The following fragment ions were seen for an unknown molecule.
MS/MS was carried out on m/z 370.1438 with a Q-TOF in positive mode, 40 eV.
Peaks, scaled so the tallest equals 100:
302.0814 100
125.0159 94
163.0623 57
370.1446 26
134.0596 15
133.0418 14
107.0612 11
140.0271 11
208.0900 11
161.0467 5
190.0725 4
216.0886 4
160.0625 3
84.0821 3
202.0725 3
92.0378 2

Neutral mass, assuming [M+H]+: 370.1438 - 1.0073 = 369.1365 Da.
Formula: C19H20ClN5O, +2.4 ppm, RDBE 12 (one of 87 candidates at 10 ppm).
Main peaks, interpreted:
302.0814 C14H13ClN5O+, loss of C5H8
216.0886 C10H10N5O+, loss of C9H11Cl
208.0900 C12H15ClN+, loss of C7H6N4O
190.0725 C8H8N5O+, loss of C11H13Cl
163.0623 C7H7N4O+, loss of C12H14ClN
161.0467 C7H5N4O+, loss of C12H16ClN
140.0271 C7H7ClN+, loss of C12H14N4O
134.0596 C8H8NO+, loss of C11H13ClN4
125.0159 C7H6Cl+, loss of C12H15N5O; chlorobenzyl
So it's Cn1nnc2cc(C(=O)N(Cc3ccccc3Cl)C3CCCC3)cnc21, which fits C19H20ClN5O.
